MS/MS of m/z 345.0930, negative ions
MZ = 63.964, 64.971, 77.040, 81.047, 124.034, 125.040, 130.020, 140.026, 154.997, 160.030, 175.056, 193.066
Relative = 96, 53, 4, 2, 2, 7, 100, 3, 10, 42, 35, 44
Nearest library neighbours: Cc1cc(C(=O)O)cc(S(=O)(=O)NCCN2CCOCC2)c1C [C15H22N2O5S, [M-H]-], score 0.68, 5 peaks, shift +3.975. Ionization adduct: [M-H]-. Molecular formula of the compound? C14H19FN2O5S. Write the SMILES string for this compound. C1(CNS(=O)(=O)c2cc(C(=O)O)cc(F)c2C)CN(C)CCO1. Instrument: Bruker timsTOF Pro 2. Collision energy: 60 eV. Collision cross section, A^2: 175.3.
